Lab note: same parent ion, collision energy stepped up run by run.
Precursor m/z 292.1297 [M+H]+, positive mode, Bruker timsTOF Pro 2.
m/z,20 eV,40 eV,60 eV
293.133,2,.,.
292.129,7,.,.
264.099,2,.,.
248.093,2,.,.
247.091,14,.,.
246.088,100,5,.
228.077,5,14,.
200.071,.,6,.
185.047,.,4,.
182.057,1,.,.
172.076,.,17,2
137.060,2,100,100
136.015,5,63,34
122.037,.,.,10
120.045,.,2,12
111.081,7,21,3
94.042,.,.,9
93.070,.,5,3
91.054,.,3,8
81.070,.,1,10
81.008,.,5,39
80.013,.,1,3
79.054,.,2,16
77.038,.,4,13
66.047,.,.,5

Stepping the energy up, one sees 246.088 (C12H12N3O3+) lose its lead to 137.060 (C8H9O2+).
Which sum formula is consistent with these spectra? C14H17N3O4. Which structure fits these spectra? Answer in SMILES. CCOC(=O)c1cc(NC(=O)c2oc(CC)cc2C)[nH]n1.
